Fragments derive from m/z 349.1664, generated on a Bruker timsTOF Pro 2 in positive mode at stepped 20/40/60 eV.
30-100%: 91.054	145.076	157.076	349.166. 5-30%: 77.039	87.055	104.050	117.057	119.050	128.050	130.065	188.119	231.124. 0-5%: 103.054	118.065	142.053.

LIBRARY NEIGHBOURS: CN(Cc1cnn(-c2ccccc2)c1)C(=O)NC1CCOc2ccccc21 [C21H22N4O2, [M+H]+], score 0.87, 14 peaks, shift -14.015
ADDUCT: [M+H]+
CANDIDATE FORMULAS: C13H20N10S (-0.5 ppm), C20H20N4O2 (+1.4 ppm), C15H20F4N4O (+5.2 ppm); 62 CHNOPSFCl formulas within 10 ppm
FORMULA: C20H20N4O2
RDBE: 13
SMILES: CN(Cc1cnn(-c2ccccc2)c1)C(=O)NC1COc2ccccc21
